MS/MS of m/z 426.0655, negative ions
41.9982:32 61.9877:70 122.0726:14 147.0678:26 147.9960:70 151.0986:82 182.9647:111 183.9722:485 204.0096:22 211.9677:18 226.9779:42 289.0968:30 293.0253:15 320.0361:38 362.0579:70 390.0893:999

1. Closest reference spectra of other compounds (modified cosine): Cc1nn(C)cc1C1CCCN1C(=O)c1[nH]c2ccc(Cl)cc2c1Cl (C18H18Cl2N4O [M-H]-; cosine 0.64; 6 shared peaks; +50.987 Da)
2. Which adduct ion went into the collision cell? [M+Cl]-
3. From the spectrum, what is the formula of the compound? C18H19Cl2N5O
4. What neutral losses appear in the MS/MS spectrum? ClH (hydrogen chloride) to 390.0893
5. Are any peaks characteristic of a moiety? 41.9982 = cyanate
6. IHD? 11
7. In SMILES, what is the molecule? c1c(C(=O)N2CCC(c3nncn3CC)CC2)[nH]c2ccc(Cl)c(Cl)c12
8. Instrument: Orbitrap ID-X, MSn scans merged into one pseudo-MS2
9. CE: NCE 15/20/40/60 merged
